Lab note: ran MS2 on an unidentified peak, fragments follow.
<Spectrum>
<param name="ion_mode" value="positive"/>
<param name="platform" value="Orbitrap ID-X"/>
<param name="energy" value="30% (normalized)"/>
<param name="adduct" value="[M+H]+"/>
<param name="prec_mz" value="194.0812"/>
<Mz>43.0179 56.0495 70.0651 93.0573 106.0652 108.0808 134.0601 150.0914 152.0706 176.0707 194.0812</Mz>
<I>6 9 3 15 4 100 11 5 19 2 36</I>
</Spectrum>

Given [M+H]+, one obtains M = 194.0812 - 1.0073 = 193.0739 Da.
3 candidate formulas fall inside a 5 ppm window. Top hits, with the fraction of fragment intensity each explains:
C10H11NO3 +0.2 ppm, 100%
C8H13F2NS +1.3 ppm, 72%
C5H12ClN5O +4.6 ppm, 10%
The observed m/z 152.0706 matches C8H10NO2+, which is contained in C10H11NO3 and absent from C8H13F2NS.
Formula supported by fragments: C10H11NO3, +0.2 ppm, RDBE 6.
Product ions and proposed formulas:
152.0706 C8H10NO2+, loss of ketene (C2H2O)
150.0914 C9H12NO+, loss of carbon dioxide (CO2)
134.0601 C8H8NO+, loss of C2H4O2
108.0808 C7H10N+, loss of C3H2O3
106.0652 C7H8N+, loss of C3H4O3
93.0573 C6H7N+, loss of C4H5O3
56.0495 C3H6N+, loss of C7H6O3
43.0179 C2H3O+, loss of C8H9NO2
Interpreted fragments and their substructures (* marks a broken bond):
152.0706 *N(C)c1ccc(C(=O)O)cc1
150.0914 *c1ccc(N(C)C(C)=O)cc1
108.0808 *c1ccc(N(*)C)cc1
106.0652 *c1ccc(N(*)C)cc1
The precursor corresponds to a C10H11NO3 species with structure O=C(C)N(C)c1ccc(C(=O)O)cc1.
